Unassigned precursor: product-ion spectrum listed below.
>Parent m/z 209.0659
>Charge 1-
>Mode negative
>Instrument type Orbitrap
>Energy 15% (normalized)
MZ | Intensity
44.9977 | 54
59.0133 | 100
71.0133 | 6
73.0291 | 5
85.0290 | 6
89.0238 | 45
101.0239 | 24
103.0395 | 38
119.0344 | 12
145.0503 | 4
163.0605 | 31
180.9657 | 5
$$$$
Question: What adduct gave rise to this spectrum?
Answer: [M+HCOO]-
Question: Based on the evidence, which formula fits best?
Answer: C6H12O5
Question: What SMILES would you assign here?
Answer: CC1OC(O)C(O)C(O)C1O
Question: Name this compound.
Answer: alpha-L-Rhamnose
